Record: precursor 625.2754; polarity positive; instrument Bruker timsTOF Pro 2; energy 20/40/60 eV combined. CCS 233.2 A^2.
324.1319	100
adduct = [2M+Na]+
formula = C16H19N3O3
fragments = 324.1319 C16H19N3NaO3+
